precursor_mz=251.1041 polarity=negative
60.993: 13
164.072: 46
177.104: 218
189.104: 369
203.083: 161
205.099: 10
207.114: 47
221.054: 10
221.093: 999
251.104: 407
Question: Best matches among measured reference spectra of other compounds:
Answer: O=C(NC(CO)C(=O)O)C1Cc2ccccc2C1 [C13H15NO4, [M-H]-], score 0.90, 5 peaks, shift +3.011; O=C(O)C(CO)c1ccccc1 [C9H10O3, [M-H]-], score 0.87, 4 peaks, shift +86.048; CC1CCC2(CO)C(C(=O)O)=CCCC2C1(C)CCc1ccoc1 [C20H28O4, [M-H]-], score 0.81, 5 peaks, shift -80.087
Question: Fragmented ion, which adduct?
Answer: [M-H]-
Question: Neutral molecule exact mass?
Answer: 252.1110
Question: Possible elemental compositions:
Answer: C12H22ClFS (-0.4 ppm), C12H16N2O4 (+1.5 ppm), C9H17FN2O5 (-3.1 ppm), C15H15F3 (-4.8 ppm), C7H17ClN6O2 (+4.9 ppm); 7 CHNOPSFCl formulas within 5 ppm
Question: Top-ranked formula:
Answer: C12H16N2O4
Question: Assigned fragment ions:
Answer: 221.093 C11H13N2O3-, 207.114 C11H15N2O2-, 203.083 C11H11N2O2-, 189.104 C11H13N2O-, 177.104 C10H13N2O-
Question: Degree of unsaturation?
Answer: 6
Question: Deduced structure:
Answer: CN(C)c1cccc(C(=O)NC(CO)C(=O)O)c1
Question: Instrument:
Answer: Orbitrap ID-X
Question: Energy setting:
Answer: NCE 20%
